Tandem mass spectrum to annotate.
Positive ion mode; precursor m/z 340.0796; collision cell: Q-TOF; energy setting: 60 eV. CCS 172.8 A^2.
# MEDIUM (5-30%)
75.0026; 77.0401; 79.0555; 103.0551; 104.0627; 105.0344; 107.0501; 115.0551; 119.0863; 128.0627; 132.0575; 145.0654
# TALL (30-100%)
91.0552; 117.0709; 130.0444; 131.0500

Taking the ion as [M+H]+, the neutral mass is 340.0796 - 1.0073 = 339.0723 Da.
91 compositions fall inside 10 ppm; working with C14H17N3O3S2 (+3.5 ppm; RDBE 8).
Candidate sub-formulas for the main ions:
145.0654 C10H9O+, loss of C4H9N3O2S2
131.0500 C9H7O+, loss of C5H11N3O2S2
130.0444 C4H8N3S+, loss of C10H10O3S
119.0863 C9H11+, loss of C5H7N3O3S2
117.0709 C9H9+, loss of C5H9N3O3S2
107.0501 C7H7O+, loss of C7H11N3O2S2
104.0627 C8H8+, loss of C6H10N3O3S2
103.0551 C8H7+, loss of C6H11N3O3S2
91.0552 C7H7+, loss of C7H11N3O3S2; benzyl/tropylium
Annotation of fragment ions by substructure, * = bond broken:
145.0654 *c1cccc2c1OC(C)(C)C2
130.0444 *Nc1nnc(CC)s1
The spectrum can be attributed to N-(5-ethyl-1,3,4-thiadiazol-2-yl)-2,2-dimethyl-2,3-dihydro-1-benzofuran-7-sulfonamide, C14H17N3O3S2, CCc1nnc(NS(=O)(=O)c2cccc3c2OC(C)(C)C3)s1.
